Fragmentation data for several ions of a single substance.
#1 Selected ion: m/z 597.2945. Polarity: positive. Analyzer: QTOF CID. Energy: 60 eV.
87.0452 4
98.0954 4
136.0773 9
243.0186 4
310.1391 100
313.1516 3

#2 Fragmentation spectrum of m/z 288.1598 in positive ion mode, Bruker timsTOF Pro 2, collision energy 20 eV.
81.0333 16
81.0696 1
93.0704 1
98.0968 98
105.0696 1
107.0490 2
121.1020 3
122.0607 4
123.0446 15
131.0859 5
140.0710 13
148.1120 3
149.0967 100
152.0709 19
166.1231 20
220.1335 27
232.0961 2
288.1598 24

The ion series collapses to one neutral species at 287.1526 from 597.2945 as [2M+Na]+; 287.1525 from 288.1598 as [M+H]+.
Formula	C17H21NO3
Fragments	from the [M+H]+ precursor, 220.1335 C13H18NO2+; 166.1231 C10H16NO+; 152.0709 C8H10NO2+; 149.0967 C10H13O+; 98.0968 C6H12N+
Smiles	CC1CCN(C(=O)CCc2ccco2)C(c2ccco2)C1
